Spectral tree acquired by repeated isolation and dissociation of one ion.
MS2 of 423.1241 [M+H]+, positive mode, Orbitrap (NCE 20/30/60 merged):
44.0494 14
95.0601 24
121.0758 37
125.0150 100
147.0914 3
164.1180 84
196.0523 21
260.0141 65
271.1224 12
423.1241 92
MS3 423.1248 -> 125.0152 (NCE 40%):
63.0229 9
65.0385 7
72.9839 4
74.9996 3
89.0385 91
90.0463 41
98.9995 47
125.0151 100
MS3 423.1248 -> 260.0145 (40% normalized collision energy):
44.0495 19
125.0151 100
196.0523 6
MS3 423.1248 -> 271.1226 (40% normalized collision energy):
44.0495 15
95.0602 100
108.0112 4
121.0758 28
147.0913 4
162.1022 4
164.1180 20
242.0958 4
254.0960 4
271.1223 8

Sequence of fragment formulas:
C19H24ClN4O3S+ -(C12H18N4O3S)-> C7H6Cl+
C19H24ClN4O3S+ -(C9H13N3)-> C10H11ClNO3S+
C19H24ClN4O3S+ -(C8H5ClO)-> C11H19N4O2S+
1. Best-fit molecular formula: C19H23ClN4O3S
2. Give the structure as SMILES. O=C(Cc1ccccc1Cl)NCCS(=O)(=O)N1CCN(c2ccccn2)CC1
